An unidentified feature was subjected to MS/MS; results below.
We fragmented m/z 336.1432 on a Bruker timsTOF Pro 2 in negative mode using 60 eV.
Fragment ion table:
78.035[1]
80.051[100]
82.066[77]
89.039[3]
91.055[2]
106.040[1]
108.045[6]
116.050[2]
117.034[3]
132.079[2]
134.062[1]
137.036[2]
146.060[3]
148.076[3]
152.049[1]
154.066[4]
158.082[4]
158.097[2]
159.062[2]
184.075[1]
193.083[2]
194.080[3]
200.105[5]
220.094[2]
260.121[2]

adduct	[M-H]-
formula	C15H22F3NO4
smiles	COCC1(C(=O)O)CCCN1C(=O)C1CCCC(C(F)(F)F)C1
